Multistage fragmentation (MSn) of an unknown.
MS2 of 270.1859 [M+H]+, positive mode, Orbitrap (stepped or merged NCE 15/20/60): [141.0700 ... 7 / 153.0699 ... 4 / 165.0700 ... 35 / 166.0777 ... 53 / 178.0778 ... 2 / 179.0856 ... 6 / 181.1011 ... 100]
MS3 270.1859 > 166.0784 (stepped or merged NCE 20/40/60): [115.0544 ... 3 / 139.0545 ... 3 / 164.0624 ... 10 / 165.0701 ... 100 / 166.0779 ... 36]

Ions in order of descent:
C18H24NO+ -(C5H14NO)-> C13H10+
Formula	C18H23NO
Smiles	Cc1ccccc1C(OCCN(C)C)c1ccccc1
Name	Lopac-O-3752
